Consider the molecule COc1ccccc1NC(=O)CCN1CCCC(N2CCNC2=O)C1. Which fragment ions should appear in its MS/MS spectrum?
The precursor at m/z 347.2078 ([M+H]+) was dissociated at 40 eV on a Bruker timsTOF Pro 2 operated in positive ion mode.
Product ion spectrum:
182.1296:100
139.0879:5
99.0564:4
98.0973:12
96.0815:63
84.0808:7
CCS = 183.7
